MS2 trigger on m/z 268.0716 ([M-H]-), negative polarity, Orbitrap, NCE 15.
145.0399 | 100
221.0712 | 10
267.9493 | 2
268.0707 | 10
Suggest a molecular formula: C14H11N3O3. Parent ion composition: C14H10N3O3-. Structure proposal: O=C1NC(c2ccc([N+](=O)[O-])cc2)Nc2ccccc21.
